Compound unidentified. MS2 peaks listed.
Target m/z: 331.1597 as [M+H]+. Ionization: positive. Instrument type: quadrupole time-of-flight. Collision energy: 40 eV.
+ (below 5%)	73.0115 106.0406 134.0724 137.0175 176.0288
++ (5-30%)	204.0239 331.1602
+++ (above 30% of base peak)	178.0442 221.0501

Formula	C17H22N4OS
Name	N-(2-ethylcyclohexyl)-4-methyl-2-(pyrimidin-2-yl)-1,3-thiazole-5-carboxamide
Smiles	CCC1CCCCC1NC(=O)c1sc(-c2ncccn2)nc1C
